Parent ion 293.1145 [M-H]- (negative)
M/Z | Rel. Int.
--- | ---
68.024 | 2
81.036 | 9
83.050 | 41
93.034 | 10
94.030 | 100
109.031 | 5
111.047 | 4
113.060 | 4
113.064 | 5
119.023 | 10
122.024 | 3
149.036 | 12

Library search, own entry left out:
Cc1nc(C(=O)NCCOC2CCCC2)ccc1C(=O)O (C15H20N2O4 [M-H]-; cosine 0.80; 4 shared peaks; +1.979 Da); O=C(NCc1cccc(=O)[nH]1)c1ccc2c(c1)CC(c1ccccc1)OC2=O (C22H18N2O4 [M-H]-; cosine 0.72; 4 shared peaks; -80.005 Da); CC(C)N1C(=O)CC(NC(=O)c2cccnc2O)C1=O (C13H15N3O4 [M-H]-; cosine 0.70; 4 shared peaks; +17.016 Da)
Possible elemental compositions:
C14H18N2O5 (+0.7 ppm), C12H20F2N2O2S (+1.4 ppm), C12H23O6P (-4.9 ppm); 31 CHNOPSFCl formulas within 10 ppm
Identify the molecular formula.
C14H18N2O5
Translate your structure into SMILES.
COC(=O)C1(CNC(=O)c2cccnc2O)CCOCC1
Compound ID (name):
methyl 4-{[(2-hydroxypyridin-3-yl)formamido]methyl}oxane-4-carboxylate
Which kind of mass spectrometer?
Bruker timsTOF Pro 2
Which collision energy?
60 eV
CCS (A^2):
167.6
